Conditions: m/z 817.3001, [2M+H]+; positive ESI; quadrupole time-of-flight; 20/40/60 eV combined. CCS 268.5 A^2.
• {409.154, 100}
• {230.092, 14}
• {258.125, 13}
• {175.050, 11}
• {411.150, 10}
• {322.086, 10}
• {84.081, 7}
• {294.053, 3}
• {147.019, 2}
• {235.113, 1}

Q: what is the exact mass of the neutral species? 408.1467. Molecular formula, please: C18H24N4O5S. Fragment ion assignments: 409.154 C18H25N4O5S+, 322.086 C14H16N3O4S+, 258.125 C14H16N3O2+, 230.092 C12H12N3O2+, 175.050 C9H7N2O2+. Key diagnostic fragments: 84.081 = tetrahydropyridinium (piperidine type). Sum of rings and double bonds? 9. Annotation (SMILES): CCc1noc2ncc(C(=O)N3CCCC(S(=O)(=O)N4CCOCC4)C3)cc12.
